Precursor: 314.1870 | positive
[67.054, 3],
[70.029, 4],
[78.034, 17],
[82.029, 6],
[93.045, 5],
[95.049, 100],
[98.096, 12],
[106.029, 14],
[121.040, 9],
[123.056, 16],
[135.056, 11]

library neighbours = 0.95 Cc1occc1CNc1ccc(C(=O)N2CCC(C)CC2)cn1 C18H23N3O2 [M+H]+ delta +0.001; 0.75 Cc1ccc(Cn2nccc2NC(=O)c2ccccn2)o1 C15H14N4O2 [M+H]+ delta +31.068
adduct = [M+H]+
neutral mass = 313.1790
formula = C18H23N3O2
precursor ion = C18H24N3O2+
name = N-[(2-methylfuran-3-yl)methyl]-5-(3-methylpiperidine-1-carbonyl)pyridin-2-amine
smiles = Cc1occc1CNc1ccc(C(=O)N2CCCC(C)C2)cn1
instrument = Bruker timsTOF Pro 2
collision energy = 60 eV
ccs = 181.8
